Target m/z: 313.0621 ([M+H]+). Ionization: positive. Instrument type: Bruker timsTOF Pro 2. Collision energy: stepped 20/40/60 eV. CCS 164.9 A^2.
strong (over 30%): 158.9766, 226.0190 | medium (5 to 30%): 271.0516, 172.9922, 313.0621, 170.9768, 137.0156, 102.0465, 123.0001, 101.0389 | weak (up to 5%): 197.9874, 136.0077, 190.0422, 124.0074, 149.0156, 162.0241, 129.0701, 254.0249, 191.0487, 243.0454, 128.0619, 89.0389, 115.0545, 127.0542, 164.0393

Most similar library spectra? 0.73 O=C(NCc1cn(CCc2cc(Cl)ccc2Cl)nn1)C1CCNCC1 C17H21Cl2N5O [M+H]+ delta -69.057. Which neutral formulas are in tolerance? C13H14Cl2N4O (+1.1 ppm), C15H14ClFO4 (-5.3 ppm), C8H16ClF3N2O3S (+8.3 ppm), C7H16F3N2O4PS (+8.9 ppm); 81 CHNOPSFCl formulas within 10 ppm. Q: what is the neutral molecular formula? C13H14Cl2N4O. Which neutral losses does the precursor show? C2H2O (ketene) to 271.0516. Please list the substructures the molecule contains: amide; benzene ring; aryl chloride. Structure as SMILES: CC(=O)NCc1cn(CCc2cc(Cl)ccc2Cl)nn1.
